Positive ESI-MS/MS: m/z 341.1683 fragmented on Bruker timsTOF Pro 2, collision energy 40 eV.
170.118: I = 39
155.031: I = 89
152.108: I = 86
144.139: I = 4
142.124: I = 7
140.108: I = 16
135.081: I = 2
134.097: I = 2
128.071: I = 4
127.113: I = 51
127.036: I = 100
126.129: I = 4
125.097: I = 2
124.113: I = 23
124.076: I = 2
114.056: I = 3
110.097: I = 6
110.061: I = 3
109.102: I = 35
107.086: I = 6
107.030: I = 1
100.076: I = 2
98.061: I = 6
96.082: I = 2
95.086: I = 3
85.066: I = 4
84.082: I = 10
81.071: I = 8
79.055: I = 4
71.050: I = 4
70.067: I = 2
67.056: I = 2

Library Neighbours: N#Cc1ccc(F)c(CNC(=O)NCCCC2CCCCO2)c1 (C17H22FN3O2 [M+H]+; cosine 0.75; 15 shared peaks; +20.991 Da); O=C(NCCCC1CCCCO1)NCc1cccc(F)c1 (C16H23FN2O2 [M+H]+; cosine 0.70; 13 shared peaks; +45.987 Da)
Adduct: [M+H]+
Neutral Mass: 340.1598
Formula: C17H22F2N2O3
Fragments: 170.118 C9H16NO2+; 155.031 C8H5F2O+; 127.113 C8H15O+; 127.036 C7H5F2+; 109.102 C8H13+
Smiles: c1c(F)cc(F)c2c1OCC2NC(=O)NCCCC1CCCCO1
